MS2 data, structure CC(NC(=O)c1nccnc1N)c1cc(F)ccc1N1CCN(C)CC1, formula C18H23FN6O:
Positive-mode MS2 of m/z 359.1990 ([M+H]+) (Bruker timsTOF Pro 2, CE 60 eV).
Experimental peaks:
> 30 %: m/z 162.072 [C10H9FN+] / 148.057 [C9H7FN+] / 163.079 [C10H10FN+] / 149.063 [C9H8FN+] / 150.072 [C9H9FN+] / 135.049 [C8H6FN+] / 136.056 [C8H7FN+]
5–30 %: m/z 94.041 / 164.088 [C10H11FN+] / 206.122 [C12H15FN2+] / 178.103 [C11H13FN+] / 109.046 [C7H6F+]
Collision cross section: 182.8
